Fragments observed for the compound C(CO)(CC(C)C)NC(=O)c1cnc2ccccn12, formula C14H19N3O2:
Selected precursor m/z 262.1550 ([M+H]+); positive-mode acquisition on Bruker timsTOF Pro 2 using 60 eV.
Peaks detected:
78.0342   92%, 118.0532   17% = C7H6N2+, 119.0612   100% = C7H7N2+, 131.0608   2%, 145.0404   2% = C8H5N2O+, 162.0668   5% = C8H8N3O+
Collision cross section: 166.9
